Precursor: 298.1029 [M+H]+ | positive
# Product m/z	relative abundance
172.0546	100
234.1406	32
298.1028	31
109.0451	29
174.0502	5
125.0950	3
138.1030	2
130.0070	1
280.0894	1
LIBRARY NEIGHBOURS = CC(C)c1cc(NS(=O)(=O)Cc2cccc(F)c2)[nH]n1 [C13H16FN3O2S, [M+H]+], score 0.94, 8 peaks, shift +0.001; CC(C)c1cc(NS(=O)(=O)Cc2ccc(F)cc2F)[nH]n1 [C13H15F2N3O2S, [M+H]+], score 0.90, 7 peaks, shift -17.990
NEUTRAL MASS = 297.0947
FORMULA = C13H16FN3O2S
SMILES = CCCc1cc(NS(=O)(=O)Cc2cccc(F)c2)n[nH]1
INSTRUMENT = Bruker timsTOF Pro 2
COLLISION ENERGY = 20 eV
CCS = 163.8
